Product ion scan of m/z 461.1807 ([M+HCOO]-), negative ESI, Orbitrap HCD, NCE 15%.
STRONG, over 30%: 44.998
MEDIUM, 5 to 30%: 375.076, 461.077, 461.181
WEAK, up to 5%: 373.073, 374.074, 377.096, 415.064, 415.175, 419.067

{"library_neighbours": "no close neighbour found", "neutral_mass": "416.1835", "candidate_formulas": "C12H21F5N10O (+1.2 ppm), C17H21FN10O2 (-1.9 ppm), C23H28O7 (-2.4 ppm), C15H20F4N10 (+3.9 ppm); 68 CHNOPSFCl formulas within 5 ppm", "formula": "C23H28O7", "smiles": "CCc1ccc(C2OC(CO)C(O)C(O)C2O)cc1Cc1ccc2c(c1)OCCO2", "name": "Licogliflozin"}
